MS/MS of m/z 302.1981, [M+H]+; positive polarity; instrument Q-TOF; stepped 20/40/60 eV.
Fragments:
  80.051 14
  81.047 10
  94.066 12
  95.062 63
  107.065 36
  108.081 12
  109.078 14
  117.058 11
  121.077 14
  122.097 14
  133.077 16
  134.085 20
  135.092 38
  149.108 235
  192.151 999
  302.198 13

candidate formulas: C16H23N5O (+1.9 ppm), C16H31NS2 (+3.4 ppm), C11H23F4N5 (+6.2 ppm), C13H27N5OS (-9.3 ppm); 10 CHNOPSFCl formulas within 10 ppm
formula: C16H23N5O
precursor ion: C16H24N5O+
smiles: N1(C(C)c2nc(C3CC3)no2)Cc2cn[nH]c2CC(C)(C)C1
